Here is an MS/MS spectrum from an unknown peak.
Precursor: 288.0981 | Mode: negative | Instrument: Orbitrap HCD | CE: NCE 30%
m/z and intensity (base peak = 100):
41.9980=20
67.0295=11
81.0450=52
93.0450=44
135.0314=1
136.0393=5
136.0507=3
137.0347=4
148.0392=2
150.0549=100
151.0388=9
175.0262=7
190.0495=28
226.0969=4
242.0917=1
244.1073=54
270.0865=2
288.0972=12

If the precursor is [M-H]-, then M = 288.0981 + 1.0073 = 289.1054 Da.
13 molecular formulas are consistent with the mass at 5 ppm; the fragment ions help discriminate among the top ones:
C9H16ClN7O2 -0.1 ppm, 70%
C8H16N7O3P +0.5 ppm, 82%
C12H17F2N3OS -2.3 ppm, 51%
C14H15N3O4 -3.0 ppm, 100%
C13H18F2NO2P +3.6 ppm, 37%
C14H15N3O4 explains the most fragment signal, so it is taken as the formula (-3.0 ppm, 9 rings plus double bonds).
Reading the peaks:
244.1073 C13H14N3O2-, loss of carbon dioxide (CO2)
190.0495 C10H8NO3-, loss of C4H6N2O
150.0549 C8H8NO2-, loss of C6H6N2O2
93.0450 C5H5N2-, loss of C9H9NO4
81.0450 C4H5N2-, loss of C10H9NO4
Structural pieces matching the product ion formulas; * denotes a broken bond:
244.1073 *C(Cc1cnc[nH]1)NC(=O)c1ccc(OC)cc1
150.0549 *NC(=O)c1ccc(OC)cc1
93.0450 *C(*)Cc1cnc[nH]1
81.0450 *Cc1cnc[nH]1
Into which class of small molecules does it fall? Organic acids and derivatives > Carboxylic acids and derivatives > Amino acids, peptides, and analogues
The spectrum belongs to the C14H15N3O4 compound COc1ccc(C(=O)NC(Cc2cnc[nH]2)C(=O)O)cc1.
